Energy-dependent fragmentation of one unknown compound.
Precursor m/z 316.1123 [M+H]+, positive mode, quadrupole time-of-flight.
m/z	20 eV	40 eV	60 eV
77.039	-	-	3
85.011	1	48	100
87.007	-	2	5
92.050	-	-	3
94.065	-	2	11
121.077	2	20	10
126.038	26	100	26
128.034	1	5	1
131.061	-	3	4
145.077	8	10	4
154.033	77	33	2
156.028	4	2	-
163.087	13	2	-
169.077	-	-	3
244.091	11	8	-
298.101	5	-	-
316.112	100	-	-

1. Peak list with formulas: 244.091 C13H14N3S+; 163.087 C9H11N2O+; 154.033 C7H8NOS+; 126.038 C6H8NS+; 121.077 C7H9N2+; 94.065 C6H8N+
2. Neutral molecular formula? C16H17N3O2S
3. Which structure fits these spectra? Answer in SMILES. Cc1nc(CC(=O)N2CCC(=O)Nc3ccccc32)c(C)s1
